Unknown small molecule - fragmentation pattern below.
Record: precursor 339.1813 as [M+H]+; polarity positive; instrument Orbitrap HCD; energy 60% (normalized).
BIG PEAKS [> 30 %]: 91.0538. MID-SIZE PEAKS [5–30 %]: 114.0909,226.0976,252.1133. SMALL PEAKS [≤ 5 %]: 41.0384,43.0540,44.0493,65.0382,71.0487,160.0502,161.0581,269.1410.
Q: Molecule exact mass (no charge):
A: 338.1743
Q: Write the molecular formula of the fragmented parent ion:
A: C19H23N4O2+
Q: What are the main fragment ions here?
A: 252.1133 C15H14N3O+; 114.0909 C6H12NO+; 91.0538 C7H7+
Q: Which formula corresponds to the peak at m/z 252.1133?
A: C15H14N3O+
Q: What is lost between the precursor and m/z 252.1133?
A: C4H9NO
Q: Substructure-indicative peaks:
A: 91.0538 = benzyl/tropylium
Q: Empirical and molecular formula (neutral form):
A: C19H22N4O2
Q: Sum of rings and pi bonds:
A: 11
Q: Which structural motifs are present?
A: amide; benzene ring; pyridine; imidazole
Q: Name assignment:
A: N-(2-{1-BENZYL-2-OXO-1H,2H,3H-IMIDAZO[4,5-B]PYRIDIN-3-YL}ETHYL)BUTANAMIDE
Q: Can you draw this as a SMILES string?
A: CCCC(=O)NCCn1c(=O)n(Cc2ccccc2)c2cccnc21
